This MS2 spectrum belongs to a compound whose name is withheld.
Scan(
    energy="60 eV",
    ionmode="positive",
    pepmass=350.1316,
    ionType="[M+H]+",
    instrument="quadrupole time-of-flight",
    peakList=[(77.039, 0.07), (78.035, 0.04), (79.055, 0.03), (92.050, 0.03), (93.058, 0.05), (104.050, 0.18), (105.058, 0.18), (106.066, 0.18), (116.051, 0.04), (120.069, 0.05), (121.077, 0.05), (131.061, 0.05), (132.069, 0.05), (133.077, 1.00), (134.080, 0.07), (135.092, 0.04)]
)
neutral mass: 349.1238
formula: C17H17F2N3O3
groups: amide, methoxy, aniline nitrogen, benzene ring, aryl fluoride
smiles: N(C(=O)COC)c1cccc(NCC(=O)Nc2ccc(F)c(F)c2)c1
